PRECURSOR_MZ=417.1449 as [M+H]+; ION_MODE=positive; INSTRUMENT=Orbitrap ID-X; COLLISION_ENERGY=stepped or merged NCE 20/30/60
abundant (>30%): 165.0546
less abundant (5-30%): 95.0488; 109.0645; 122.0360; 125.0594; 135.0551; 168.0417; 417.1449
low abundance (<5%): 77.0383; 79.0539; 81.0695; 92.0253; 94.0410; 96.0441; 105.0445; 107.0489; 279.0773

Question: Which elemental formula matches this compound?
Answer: C24H20N2O5
Question: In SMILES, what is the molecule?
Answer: COc1ccc(OC)c(C(=O)c2oc3cc(NC(=O)c4ccccn4)ccc3c2C)c1
